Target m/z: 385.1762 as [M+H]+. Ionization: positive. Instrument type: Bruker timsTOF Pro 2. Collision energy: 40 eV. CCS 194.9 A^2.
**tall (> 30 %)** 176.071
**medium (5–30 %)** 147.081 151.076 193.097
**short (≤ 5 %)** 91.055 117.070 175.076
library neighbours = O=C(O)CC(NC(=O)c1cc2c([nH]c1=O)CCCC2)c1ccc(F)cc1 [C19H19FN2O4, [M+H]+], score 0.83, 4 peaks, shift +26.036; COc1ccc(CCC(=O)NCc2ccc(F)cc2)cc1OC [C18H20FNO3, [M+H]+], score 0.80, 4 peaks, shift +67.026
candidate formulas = C21H24N2O5 (+1.0 ppm), C15H25N6O4P (+3.7 ppm), C16H30FO7P (-6.2 ppm); 95 CHNOPSFCl formulas within 10 ppm
formula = C21H24N2O5
fragments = 176.071 C10H10NO2+, 151.076 C9H11O2+, 147.081 C10H11O+
groups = carboxylic acid; amide; methoxy; benzene ring; pyridine
smiles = COc1cccc(C(C)(CC(=O)O)NC(=O)c2cc3c([nH]c2=O)CCCC3)c1
